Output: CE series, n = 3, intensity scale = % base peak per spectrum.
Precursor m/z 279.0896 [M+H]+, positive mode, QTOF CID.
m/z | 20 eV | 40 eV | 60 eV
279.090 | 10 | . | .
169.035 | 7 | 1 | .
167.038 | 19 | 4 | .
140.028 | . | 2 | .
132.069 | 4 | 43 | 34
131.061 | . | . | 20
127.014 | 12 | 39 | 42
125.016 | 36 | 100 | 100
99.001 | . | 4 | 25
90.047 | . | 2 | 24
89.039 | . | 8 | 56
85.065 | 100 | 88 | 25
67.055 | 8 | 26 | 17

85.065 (C5H9O+) is most intense at low collision energy but is overtaken by 125.016 (C7H6Cl+) at high collision energy.
{"fragments": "167.038 C8H8ClN2+, 132.069 C8H8N2+, 131.061 C8H7N2+, 125.016 C7H6Cl+, 90.047 C7H6+, 89.039 C7H5+, 85.065 C5H9O+, 67.055 C5H7+", "formula": "C14H15ClN2O2", "smiles": "o1nc(Cc2ccc(Cl)cc2)nc1C1CCC(C)O1", "name": "3-[(4-chlorophenyl)methyl]-5-(5-methyloxolan-2-yl)-1,2,4-oxadiazole"}
